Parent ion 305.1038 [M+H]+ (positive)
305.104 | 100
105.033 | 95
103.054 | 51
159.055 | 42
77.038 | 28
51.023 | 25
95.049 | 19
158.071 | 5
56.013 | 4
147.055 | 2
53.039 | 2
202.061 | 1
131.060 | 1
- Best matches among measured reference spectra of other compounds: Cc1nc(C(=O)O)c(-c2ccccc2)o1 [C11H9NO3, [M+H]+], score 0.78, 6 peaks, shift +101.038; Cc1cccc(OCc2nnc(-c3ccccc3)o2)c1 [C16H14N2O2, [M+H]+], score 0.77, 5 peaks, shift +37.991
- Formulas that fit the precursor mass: C17H12N4O2 (+1.6 ppm), C14H13FN4O3 (-2.1 ppm), C17H20OS2 (+3.2 ppm), C9H22ClN2O5P (+3.4 ppm), C12H13ClN8 (+4.5 ppm); 28 CHNOPSFCl formulas within 5 ppm
- What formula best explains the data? C17H12N4O2
- Unsaturation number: 14
- Which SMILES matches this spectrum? O=c1c2ccccc2ncn1Cc1nnc(-c2ccccc2)o1
- Molecule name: 3-[(5-phenyl-1,3,4-oxadiazol-2-yl)methyl]quinazolin-4(3H)-one
- Which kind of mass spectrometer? Orbitrap ID-X, MSn scans merged into one pseudo-MS2
- Energy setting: merged NCE 20/30/40/60
